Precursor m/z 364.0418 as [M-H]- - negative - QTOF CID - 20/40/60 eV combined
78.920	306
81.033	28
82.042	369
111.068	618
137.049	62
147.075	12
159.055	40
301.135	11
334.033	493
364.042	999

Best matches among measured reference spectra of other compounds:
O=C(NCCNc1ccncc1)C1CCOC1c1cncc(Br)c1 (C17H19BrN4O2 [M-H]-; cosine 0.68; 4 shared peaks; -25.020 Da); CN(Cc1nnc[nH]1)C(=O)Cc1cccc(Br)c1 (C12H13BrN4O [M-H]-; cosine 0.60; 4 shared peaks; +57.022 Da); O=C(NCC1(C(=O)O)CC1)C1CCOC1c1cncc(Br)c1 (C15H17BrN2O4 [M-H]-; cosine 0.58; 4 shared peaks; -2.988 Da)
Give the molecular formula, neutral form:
C14H16BrN5O2
Fragmentation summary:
334.033 C13H13BrN5O-, 159.055 C9H7N2O-, 137.049 C5H5N4O-, 111.068 C4H7N4-, 82.042 C3H4N3-, 78.920 Br-
Substructures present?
amide; pyridine; aryl bromide
Name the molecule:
rac-(2R,3R)-2-(5-bromopyridin-3-yl)-N-[2-(1H-1,2,4-triazol-5-yl)ethyl]oxolane-3-carboxamide
What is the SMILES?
O=C(NCCc1ncn[nH]1)C1CCOC1c1cncc(Br)c1
